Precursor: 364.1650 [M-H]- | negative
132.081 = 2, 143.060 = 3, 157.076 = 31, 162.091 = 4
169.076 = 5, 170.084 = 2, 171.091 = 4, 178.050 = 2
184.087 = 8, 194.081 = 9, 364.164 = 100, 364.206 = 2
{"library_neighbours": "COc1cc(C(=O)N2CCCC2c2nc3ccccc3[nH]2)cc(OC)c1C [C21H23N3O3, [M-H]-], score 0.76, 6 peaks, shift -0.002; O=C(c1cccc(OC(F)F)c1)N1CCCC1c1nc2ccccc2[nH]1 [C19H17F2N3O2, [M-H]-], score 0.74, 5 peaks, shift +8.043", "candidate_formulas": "C14H28FN5OS2 (+0.9 ppm), C9H20F5N9O (+3.2 ppm), C19H25F2N3S (-4.0 ppm), C17H27N5S2 (+4.1 ppm), C21H23N3O3 (-4.6 ppm); 27 CHNOPSFCl formulas within 5 ppm", "formula": "C21H23N3O3", "precursor_ion": "C21H22N3O3-", "fragments": "194.081 C10H12NO3-, 184.087 C11H10N3-, 157.076 C10H9N2-", "smiles": "c1cc(CNC(C)c2ncc(-c3ccccc3)[nH]2)cc(C(=O)OC)c1OC", "instrument": "Orbitrap ID-X", "collision_energy": "NCE 20%"}
